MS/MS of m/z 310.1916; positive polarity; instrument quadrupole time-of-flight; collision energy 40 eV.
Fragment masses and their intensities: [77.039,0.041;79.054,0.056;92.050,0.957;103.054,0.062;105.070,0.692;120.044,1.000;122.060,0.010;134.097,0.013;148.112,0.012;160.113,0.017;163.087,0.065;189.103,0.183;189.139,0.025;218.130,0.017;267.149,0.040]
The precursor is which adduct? [M+H]+
What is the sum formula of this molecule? C19H23N3O
Inferred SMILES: Cc1cncc(C(=O)N2CCN(CCc3ccccc3)CC2)c1
Name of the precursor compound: 1-(5-methylpyridine-3-carbonyl)-4-(2-phenylethyl)piperazine
